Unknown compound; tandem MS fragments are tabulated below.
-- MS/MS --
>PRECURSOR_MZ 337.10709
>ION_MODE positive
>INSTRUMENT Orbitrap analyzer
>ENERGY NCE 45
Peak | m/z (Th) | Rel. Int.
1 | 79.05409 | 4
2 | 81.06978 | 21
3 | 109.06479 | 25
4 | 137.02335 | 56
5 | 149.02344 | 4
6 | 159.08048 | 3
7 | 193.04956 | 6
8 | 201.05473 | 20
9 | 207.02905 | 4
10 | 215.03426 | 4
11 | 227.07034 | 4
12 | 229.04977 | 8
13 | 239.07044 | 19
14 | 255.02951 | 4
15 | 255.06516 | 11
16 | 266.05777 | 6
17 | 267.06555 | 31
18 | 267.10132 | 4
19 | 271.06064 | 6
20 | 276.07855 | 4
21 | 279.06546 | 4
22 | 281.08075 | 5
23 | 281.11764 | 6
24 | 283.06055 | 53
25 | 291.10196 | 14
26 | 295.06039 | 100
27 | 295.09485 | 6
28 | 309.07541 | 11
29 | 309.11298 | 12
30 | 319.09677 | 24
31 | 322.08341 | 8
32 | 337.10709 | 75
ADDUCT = [M+H]+
NEUTRAL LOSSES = H2O (water) to 319.09677, CO (carbon monoxide) to 309.11298
FORMULA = C20H16O5
NAME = Glabrone
SMILES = CC1(C)C=Cc2c(ccc(-c3coc4cc(O)ccc4c3=O)c2O)O1
MAIN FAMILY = Fabaceae
